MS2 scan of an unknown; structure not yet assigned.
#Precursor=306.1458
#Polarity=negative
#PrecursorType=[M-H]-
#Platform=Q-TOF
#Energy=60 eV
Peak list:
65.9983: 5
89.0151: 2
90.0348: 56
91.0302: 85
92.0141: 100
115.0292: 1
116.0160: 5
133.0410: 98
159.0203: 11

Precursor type [M-H]-; M(neutral) = 306.1458 + 1.0073 = 307.1531 Da.
Mass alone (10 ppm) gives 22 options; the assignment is C15H21N3O4, error -0.4 ppm, RDBE 7.
Here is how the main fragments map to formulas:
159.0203 C8H3N2O2-, loss of C7H17NO2
133.0410 C7H5N2O-, loss of C8H15NO3
116.0160 C7H2NO-, loss of C8H18N2O3
91.0302 C5H3N2-, loss of C10H17NO4
90.0348 C6H4N-, loss of C9H16N2O4
65.9983 C3NO-, loss of C12H20N2O3
Substructures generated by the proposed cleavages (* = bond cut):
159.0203 *C(=O)Cc1cccc(NC(*)=O)n1
116.0160 *C(=O)Cc1cccc(*)n1
91.0302 *Nc1cccc(*)n1
90.0348 *Cc1cccc(*)n1
The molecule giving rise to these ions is COC(=O)Cc1cccc(NC(=O)NCCC2(O)CCC2)n1 (C15H21N3O4).
